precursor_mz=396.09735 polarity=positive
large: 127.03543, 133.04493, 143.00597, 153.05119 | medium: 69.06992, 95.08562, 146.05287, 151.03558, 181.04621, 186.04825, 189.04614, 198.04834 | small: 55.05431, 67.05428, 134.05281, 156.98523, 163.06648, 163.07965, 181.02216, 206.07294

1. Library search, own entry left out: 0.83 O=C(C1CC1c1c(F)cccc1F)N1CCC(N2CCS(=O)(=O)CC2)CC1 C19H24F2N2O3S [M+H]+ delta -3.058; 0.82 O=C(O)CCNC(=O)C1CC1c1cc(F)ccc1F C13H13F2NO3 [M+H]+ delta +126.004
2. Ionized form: [M+H]+
3. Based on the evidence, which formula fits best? C20H17ClF3NO2
4. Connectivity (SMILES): O=C(NC1CCOC1c1ccc(Cl)c(F)c1)C1CC1c1c(F)cccc1F
5. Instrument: Orbitrap ID-X
6. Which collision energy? NCE 60%
